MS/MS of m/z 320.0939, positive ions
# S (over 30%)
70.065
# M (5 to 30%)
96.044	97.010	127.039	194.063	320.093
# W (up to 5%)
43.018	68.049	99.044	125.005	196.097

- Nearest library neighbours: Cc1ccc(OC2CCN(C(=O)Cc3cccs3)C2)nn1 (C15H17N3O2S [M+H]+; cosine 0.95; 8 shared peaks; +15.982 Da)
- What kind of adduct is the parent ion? [M+H]+
- Which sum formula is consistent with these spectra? C16H17NO4S
- Main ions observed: 194.063 C10H12NOS+, 127.039 C6H7O3+, 70.065 C4H8N+
- Fingerprint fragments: 70.065 = pyrrolinium (proline/pyrrolidine immonium)
- Connectivity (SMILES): Cc1cc(OC2CCN(C(=O)Cc3cccs3)C2)cc(=O)o1
- Instrument: Orbitrap ID-X
- Collision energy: merged NCE 20/30/60
